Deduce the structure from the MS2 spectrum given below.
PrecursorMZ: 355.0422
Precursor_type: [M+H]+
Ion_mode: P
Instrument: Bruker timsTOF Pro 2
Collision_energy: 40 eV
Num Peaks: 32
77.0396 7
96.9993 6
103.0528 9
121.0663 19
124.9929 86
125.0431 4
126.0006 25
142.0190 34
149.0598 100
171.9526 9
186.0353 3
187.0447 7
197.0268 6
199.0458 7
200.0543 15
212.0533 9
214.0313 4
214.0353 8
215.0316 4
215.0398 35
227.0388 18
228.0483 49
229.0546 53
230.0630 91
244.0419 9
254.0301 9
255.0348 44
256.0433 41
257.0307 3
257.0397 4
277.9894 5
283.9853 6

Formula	C14H14N2O5S2
Smiles	s1ccc(NS(=O)(=O)c2cc(C(=O)O)cc(C)c2C)c1C(N)=O
